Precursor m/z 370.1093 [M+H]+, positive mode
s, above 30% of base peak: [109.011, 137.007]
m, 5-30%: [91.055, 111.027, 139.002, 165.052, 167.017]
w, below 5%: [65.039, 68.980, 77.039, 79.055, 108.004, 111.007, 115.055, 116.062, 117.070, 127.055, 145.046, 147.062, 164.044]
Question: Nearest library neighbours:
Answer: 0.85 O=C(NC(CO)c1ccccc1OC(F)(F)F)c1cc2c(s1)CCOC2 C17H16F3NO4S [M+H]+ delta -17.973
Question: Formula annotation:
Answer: C18H18F3NO2S
Question: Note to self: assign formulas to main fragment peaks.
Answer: 167.017 C8H7O2S+, 77.039 C6H5+
Question: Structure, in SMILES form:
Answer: C1OCCc2sc(C(=O)NC(CCc3ccccc3)C(F)(F)F)cc21
Question: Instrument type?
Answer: Bruker timsTOF Pro 2
Question: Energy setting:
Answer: 60 eV
Question: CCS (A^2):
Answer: 176.8
